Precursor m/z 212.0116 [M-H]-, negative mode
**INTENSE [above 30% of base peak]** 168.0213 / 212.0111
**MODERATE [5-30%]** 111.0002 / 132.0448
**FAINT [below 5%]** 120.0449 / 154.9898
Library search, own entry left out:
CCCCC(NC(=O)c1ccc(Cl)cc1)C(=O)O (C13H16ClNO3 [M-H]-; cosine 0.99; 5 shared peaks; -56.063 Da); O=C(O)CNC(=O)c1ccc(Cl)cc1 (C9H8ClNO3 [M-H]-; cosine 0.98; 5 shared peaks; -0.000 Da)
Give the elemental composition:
C9H8ClNO3
What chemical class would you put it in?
Carboxylic acids and derivatives
Q: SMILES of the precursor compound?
O=C(O)CNC(=O)c1cccc(Cl)c1
Which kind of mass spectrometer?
Orbitrap ID-X
Which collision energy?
20% (normalized)
